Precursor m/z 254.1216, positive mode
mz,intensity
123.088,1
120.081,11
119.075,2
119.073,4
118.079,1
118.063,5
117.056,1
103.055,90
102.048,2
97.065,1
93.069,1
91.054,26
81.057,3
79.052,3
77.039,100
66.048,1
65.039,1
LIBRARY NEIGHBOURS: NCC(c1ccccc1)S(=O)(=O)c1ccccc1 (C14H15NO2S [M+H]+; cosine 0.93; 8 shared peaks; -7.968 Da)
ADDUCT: [M+H-NH3]+
FORMULA: C13H22N2O2S
DIAGNOSTIC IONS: 91.054 = benzyl/tropylium; 77.039 = phenyl
RDBE: 4
SMILES: CCC(C)CS(=O)(=O)NCC(N)c1ccccc1
INSTRUMENT: Bruker timsTOF Pro 2
COLLISION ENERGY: 60 eV
CCS: 156.7
